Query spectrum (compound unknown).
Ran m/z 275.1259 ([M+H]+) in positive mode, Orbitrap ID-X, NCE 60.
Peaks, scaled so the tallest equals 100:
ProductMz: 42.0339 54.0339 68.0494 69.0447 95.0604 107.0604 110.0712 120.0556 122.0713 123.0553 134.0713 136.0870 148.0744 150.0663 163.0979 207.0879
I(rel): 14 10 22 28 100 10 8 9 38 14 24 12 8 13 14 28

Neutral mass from [M+H]+: 275.1259 - 1.0073 = 274.1186 Da.
Formula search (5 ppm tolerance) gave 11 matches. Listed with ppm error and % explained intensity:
C9H15FN6O3 -1.3 ppm, 92%
C12H14N6O2 +2.9 ppm, 100%
C10H19N4O3P -3.1 ppm, 92%
C12H14N6O2 is favoured by the fragmentation data (+2.9 ppm; RDBE 9).
Going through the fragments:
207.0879 C9H11N4O2+, loss of C3H4N2
163.0979 C8H11N4+, loss of C4H4N2O2
148.0744 C7H8N4+, loss of C5H7N2O2
95.0604 C5H7N2+, loss of C7H8N4O2
69.0447 C3H5N2+, loss of C9H10N4O2
Everything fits Cn1c(=O)c2c(ncn2CCn2cccn2)n(C)c1=O, a C12H14N6O2 molecule.
